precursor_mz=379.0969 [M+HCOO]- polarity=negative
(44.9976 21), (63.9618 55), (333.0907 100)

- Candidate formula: C16H18N2O4S
- Assigned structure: Cc1cc(C(=O)Nc2ccc(N3CCCS3(=O)=O)cc2)c(C)o1
- Instrument: Orbitrap ID-X
- Energy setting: 15% (normalized)
